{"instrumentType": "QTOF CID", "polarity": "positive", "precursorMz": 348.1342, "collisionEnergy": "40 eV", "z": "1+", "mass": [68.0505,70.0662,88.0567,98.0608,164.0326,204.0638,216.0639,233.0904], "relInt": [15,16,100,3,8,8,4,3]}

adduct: [M+H]+
neutral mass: 347.1257
precursor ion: C15H18F4N3O2+
formula: C15H17F4N3O2
groups: amide; secondary amine; pyridine; pyrrolidine; trifluoromethyl
smiles: n1cc(C(F)(F)F)ccc1OC1CCN(C(=O)C2CC(F)CN2)C1
name: 2-({1-[(2R,4S)-4-fluoropyrrolidine-2-carbonyl]pyrrolidin-3-yl}oxy)-5-(trifluoromethyl)pyridine
